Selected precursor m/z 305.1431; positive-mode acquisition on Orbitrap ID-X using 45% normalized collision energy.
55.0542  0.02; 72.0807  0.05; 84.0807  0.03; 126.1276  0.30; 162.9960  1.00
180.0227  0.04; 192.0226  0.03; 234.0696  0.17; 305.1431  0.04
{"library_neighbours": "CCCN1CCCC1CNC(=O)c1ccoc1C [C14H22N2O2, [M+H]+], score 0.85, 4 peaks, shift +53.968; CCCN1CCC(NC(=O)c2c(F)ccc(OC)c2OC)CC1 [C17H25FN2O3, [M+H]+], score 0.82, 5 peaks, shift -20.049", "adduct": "[M+H]+", "formula": "C15H20N4OS", "fragments": "234.0696 C11H12N3OS+; 162.9960 C7H3N2OS+; 126.1276 C8H16N+", "smiles": "O=C(NCCCCN1CCCC1)c1ccc2nsnc2c1"}
